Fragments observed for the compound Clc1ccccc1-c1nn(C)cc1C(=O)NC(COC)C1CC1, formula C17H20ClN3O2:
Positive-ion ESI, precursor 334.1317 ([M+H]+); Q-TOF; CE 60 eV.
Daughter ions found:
mid (5-30%)	156.069 [C10H8N2+]	155.061 [C10H7N2+]	128.063	123.000
high (>30%)	219.033 [C11H8ClN2O+]	184.064	178.007	150.012
